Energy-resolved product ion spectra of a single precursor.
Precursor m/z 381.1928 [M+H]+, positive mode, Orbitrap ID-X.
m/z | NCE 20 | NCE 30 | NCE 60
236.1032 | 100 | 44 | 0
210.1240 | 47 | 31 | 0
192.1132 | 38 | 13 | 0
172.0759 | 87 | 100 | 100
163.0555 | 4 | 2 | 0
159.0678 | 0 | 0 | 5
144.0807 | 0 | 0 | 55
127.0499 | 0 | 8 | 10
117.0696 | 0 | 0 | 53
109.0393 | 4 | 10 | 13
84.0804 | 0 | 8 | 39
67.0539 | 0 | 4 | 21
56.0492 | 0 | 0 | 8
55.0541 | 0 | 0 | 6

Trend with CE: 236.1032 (C11H14N3O3+) dominant early, 172.0759 (C11H10NO+) dominant late.
FRAGMENTS	236.1032 C11H14N3O3+, 210.1240 C10H16N3O2+, 192.1132 C10H14N3O+, 172.0759 C11H10NO+, 144.0807 C10H10N+, 127.0499 C5H7N2O2+, 109.0393 C5H5N2O+, 84.0804 C5H10N+
FORMULA	C21H24N4O3
SMILES	Cc1cc(C)c2cc(C(=O)N3CCC(n4ncc(C(=O)O)c4C)CC3)[nH]c2c1
